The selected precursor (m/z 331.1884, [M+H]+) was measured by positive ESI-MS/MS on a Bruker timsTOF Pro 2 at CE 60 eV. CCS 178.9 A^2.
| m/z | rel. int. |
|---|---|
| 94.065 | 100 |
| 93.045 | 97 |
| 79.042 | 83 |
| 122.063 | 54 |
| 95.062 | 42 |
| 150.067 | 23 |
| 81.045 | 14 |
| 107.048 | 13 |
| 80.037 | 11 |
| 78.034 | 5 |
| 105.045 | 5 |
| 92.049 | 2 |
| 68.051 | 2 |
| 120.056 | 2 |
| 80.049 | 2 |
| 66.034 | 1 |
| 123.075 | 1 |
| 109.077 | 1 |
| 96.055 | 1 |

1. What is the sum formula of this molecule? C16H22N6O2
2. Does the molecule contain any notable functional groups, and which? amide, aniline nitrogen, piperidine
3. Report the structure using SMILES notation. CCc1nc(C2CCCN(C(=O)c3ccc(N(C)C)nn3)C2)no1
